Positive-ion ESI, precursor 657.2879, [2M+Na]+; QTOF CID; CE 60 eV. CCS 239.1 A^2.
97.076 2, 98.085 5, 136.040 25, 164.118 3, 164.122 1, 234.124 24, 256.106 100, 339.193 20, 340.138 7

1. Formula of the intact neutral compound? C15H19N5O3
2. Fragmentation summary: 340.138 C15H19N5NaO3+, 256.106 C12H15N3NaO2+, 234.124 C12H16N3O2+, 136.040 C7H6NO2+, 98.085 C5H10N2+
3. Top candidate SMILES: COc1ncccc1C(=O)N1CCN(C)C(c2nc(C)no2)C1
